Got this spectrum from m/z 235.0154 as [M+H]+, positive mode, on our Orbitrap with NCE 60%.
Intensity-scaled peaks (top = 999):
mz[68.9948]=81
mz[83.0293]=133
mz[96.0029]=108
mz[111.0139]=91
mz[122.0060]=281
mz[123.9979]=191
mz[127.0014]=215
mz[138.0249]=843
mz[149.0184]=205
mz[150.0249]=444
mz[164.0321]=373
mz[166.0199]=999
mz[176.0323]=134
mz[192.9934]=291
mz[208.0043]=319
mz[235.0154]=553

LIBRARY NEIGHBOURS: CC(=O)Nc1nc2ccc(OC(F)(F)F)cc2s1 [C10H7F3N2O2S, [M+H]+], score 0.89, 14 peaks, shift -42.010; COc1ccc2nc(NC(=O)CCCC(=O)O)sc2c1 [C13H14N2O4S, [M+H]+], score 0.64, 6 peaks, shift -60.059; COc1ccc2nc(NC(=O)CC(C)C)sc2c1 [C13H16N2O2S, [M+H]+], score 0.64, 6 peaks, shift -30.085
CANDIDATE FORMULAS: C12H7ClO3 (-1.1 ppm), C10H3FN2O4 (+1.9 ppm), C8H5F3N2OS (+2.8 ppm), C7H4F2N2O5 (-3.0 ppm), C5H13Cl2N2O2P (-4.5 ppm); 15 CHNOPSFCl formulas within 5 ppm
FORMULA: C8H5F3N2OS
RDBE: 6
NAME: riluzole
SMILES: Nc1nc2ccc(OC(F)(F)F)cc2s1
